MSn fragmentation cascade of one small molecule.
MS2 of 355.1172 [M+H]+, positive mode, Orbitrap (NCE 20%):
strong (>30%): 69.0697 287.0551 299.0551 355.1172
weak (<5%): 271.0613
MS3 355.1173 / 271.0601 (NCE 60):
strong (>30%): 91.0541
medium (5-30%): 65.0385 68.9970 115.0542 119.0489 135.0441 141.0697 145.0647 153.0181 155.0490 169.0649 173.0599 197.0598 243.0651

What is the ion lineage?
C20H19O6+, minus C5H8O gives C15H11O5+
Candidate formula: C20H18O6. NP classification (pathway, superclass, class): Shikimates and Phenylpropanoids > Isoflavonoids. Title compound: Glycyrrhisoflavone. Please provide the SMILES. CC(C)=CCc1cc(-c2coc3cc(O)cc(O)c3c2=O)cc(O)c1O.
